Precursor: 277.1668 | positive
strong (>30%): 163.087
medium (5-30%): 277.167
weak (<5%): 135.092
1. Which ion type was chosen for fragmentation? [M+H]+
2. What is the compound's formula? C14H20N4O2
3. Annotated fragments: 163.087 C9H11N2O+
4. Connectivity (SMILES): CCc1ncnc(CC)c1C(=O)NCC1CNC(=O)C1
5. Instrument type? Bruker timsTOF Pro 2
6. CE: 20 eV
7. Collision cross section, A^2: 164.1
